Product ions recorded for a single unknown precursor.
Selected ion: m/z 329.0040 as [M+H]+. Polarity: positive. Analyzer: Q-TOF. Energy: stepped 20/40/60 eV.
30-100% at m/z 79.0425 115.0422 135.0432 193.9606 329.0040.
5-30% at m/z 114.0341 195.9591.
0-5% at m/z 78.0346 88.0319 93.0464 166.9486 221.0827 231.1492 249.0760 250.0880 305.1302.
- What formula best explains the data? C14H9BrN4O
- Putative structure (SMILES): c1cccn2c(=O)n(Cc3cc(C#N)ccc3Br)nc12
- Compound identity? 4-bromo-3-({3-oxo-2H,3H-[1,2,4]triazolo[4,3-a]pyridin-2-yl}methyl)benzonitrile
